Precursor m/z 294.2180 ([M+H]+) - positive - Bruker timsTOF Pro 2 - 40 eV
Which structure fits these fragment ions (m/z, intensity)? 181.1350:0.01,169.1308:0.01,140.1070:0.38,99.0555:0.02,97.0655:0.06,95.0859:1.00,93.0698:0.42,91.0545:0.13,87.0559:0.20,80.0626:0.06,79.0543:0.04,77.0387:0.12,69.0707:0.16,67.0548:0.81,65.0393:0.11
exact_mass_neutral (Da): 293.2103
What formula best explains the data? C16H27N3O2
Ring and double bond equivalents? 5
What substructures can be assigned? amide; urea
Resolved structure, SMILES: O=C(NCCNC(=O)C1CCCC1)NC(C1CC1)C1CC1
